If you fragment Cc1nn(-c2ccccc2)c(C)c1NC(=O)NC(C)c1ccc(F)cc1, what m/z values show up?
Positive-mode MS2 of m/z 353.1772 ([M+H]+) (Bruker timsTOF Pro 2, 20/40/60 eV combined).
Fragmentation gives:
**high (> 30 %)** 214.098 [C12H12N3O+], 353.178 [C20H22FN4O+]
**mid (5–30 %)** 77.039 [C6H5+], 118.065 [C8H8N+], 123.060 [C8H8F+], 130.064 [C9H8N+], 144.080, 171.091 [C11H11N2+]
CCS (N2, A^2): 188.9
